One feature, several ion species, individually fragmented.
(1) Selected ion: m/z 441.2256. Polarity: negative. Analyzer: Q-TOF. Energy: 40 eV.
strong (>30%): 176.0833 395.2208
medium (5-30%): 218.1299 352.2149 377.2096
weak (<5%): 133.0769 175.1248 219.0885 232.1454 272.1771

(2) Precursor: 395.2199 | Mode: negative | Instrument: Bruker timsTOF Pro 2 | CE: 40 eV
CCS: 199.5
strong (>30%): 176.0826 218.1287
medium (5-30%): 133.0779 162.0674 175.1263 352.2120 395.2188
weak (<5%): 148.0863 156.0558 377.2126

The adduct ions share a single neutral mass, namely 396.2274 from 441.2256 as [M+HCOO]-, 396.2272 from 395.2199 as [M-H]-.
1. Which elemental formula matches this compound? C21H28N6O2
2. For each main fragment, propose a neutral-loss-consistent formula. from the [M-H]- precursor, 377.2126 C21H25N6O-, 176.0826 C9H10N3O-, 175.1263 C11H15N2-, 162.0674 C8H8N3O-, 133.0779 C8H9N2-
3. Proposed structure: CC1CCCN(c2cc(C(=O)NCC3CCn4ncc(C(N)=O)c4C3)ccn2)C1
